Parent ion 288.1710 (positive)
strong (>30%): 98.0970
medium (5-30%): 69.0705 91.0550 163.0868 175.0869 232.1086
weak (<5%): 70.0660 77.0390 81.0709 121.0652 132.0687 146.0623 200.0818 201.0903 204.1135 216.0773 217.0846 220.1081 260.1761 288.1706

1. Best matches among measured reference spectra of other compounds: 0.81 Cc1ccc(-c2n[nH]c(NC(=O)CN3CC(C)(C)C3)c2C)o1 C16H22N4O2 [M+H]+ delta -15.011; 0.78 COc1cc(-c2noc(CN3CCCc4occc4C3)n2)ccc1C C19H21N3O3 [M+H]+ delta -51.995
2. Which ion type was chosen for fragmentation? [M+H]+
3. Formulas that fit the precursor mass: C8H23ClFN7O (+0.2 ppm), C16H21N3O2 (+1.2 ppm), C13H25ClF3N (+3.3 ppm), C15H26ClNO2 (-5.2 ppm), C14H20F3N3 (+9.7 ppm); 14 CHNOPSFCl formulas within 10 ppm
4. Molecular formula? C16H21N3O2
5. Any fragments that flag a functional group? 77.0390 = phenyl
6. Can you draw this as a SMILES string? c1(-c2noc(CN3CCC3CC)n2)ccc(C)c(OC)c1
7. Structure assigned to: 5-[(2-ethylazetidin-1-yl)methyl]-3-(3-methoxy-4-methylphenyl)-1,2,4-oxadiazole
8. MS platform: Bruker timsTOF Pro 2
9. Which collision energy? stepped 20/40/60 eV
10. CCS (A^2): 178.6
